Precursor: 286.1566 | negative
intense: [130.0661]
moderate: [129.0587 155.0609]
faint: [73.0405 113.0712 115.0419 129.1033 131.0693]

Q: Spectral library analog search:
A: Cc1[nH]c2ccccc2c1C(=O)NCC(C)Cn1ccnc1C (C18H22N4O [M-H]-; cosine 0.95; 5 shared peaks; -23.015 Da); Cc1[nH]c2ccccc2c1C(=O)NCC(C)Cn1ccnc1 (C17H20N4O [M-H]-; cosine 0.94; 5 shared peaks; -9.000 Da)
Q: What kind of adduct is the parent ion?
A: [M-H]-
Q: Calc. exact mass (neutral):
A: 287.1634
Q: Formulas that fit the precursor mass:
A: C16H21N3O2 (+1.7 ppm), C13H22FN3O3 (-2.2 ppm), C15H26ClNO2 (-4.6 ppm); 14 CHNOPSFCl formulas within 10 ppm
Q: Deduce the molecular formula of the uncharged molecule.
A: C16H21N3O2
Q: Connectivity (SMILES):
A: Cc1[nH]c2ccccc2c1C(=O)NCC(=O)NC(C)(C)C
Q: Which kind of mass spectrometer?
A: Bruker timsTOF Pro 2
Q: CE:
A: 60 eV
Q: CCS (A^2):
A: 172.5
